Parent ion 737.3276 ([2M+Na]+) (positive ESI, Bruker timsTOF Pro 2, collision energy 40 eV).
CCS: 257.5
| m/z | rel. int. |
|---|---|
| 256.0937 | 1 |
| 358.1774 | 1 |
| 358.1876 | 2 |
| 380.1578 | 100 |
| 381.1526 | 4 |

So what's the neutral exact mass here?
357.1689
Formula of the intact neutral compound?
C19H23N3O4
Molecular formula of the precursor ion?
C38H46N6NaO8+
Formula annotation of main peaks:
380.1578 C19H23N3NaO4+
Structure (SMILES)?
O=C(c1ccoc1C1CC1)N1CCCC(O)(Cc2nc(C3CC3)no2)C1
